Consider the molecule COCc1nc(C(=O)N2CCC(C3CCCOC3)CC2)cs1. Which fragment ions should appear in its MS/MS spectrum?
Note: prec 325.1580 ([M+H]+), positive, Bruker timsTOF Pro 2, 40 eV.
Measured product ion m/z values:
98.007 8 C4H4NS+
126.001 31 C5H4NOS+
155.028 3 C6H7N2OS+
156.012 100 C6H6NO2S+
168.139 13 C10H18NO+
174.023 5
207.059 2 C10H11N2OS+
293.133 2 C15H21N2O2S+
Collision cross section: 181.5
